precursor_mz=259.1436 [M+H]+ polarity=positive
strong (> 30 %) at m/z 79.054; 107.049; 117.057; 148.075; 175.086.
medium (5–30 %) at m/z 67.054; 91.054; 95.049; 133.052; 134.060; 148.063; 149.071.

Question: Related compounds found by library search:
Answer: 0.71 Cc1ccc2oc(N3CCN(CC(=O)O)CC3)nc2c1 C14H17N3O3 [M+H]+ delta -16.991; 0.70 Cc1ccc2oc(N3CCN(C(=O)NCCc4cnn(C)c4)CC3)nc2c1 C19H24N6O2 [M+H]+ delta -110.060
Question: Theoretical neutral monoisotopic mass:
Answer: 258.1368
Question: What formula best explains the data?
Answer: C15H18N2O2
Question: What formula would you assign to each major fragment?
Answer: 175.086 C10H11N2O+; 107.049 C7H7O+; 79.054 C6H7+
Question: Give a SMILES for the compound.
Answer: Cc1cccc2nc(N3CCOCC4(CC4)C3)oc12
Question: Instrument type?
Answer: Orbitrap ID-X
Question: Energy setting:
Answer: 60% (normalized)
